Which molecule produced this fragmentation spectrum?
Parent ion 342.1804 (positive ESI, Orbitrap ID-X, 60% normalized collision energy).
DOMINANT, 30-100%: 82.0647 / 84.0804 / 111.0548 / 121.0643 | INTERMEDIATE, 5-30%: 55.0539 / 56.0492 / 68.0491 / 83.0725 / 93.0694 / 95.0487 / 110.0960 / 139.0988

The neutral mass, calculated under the [M+H]+ assumption, is 342.1804 - 1.0073 = 341.1731 Da.
Candidates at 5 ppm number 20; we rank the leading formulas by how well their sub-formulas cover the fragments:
C14H24ClN7O +0.1 ppm, 100%
C13H24N7O2P +0.6 ppm, 100%
C12H20FN9O2 +2.1 ppm, 100%
C19H23N3O3 -2.4 ppm, 100%
Rather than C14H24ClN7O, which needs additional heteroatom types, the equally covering C19H23N3O3 is selected (-2.4 ppm, RDBE 10).
Sub-formulas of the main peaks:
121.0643 C8H9O+, loss of C11H15N3O2
111.0548 C5H7N2O+, loss of C14H17NO2
93.0694 C7H9+, loss of C12H15N3O3
84.0804 C5H10N+, loss of C14H14N2O3; tetrahydropyridinium (piperidine type)
83.0725 C5H9N+, loss of C14H15N2O3
82.0647 C5H8N+, loss of C14H16N2O3
56.0492 C3H6N+, loss of C16H18N2O3
Interpreted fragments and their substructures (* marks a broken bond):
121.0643 *C(C)Oc1ccccc1
111.0548 *Oc1ncc(C)cn1
84.0804 *C1CCN(*)CC1
83.0725 *C1CCN(*)CC1
Candidate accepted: Cc1cnc(OC2CCN(C(=O)C(C)Oc3ccccc3)CC2)nc1, C19H23N3O3.
Isomeric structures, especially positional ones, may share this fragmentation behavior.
